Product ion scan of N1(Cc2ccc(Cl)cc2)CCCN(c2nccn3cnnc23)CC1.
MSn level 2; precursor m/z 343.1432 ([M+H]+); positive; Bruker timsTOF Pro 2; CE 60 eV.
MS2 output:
125.0158  100 C7H6Cl+ | 89.0389  17 C7H5+ | 148.0624  16 C6H6N5+ | 121.0512  11 C5H5N4+ | 99.0001  7 | 94.0403  4 | 162.0786  3 | 135.0670  3 | 176.0934  3 C8H10N5+
Ion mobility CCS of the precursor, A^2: 177.0
